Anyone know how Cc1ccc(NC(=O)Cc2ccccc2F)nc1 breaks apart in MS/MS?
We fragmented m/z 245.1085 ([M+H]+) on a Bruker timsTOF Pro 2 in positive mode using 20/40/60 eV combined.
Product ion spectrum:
strong (>30%): 109.0768 109.0455 [C7H6F+] 245.1088 [C14H14FN2O+] 227.0983 [C14H12FN2+] 92.0500 [C6H6N+]
medium (5-30%): 83.0292 65.0389
weak (<5%): 110.0604
CCS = 152.8
